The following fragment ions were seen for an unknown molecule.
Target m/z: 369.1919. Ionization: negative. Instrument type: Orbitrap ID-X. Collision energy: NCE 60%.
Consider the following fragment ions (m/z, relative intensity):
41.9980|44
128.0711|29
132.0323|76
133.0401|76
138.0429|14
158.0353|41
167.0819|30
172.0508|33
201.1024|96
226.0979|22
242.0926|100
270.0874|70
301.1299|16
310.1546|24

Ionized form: [M-H]-. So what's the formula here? C20H26N4O3. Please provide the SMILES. C1(C(=O)NC)CCCCN1C(=O)c1ccc2c(c1)[nH]c(=O)n2C1CCCC1.
